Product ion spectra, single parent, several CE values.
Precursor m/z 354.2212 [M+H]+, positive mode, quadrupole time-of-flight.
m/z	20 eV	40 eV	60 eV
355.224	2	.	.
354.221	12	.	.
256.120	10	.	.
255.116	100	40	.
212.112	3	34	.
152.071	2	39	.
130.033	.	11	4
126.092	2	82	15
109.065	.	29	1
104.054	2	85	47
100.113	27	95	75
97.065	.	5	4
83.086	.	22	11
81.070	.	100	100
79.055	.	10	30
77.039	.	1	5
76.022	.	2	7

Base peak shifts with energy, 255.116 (C12H19N2O2S+) first, then 81.070 (C6H9+) at the top of the ramp.
Identify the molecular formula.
C18H31N3O2S
Structure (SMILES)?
CC1CCN(C(=O)NC2CCC(C(=O)N3CCSCC3)CC2)CC1
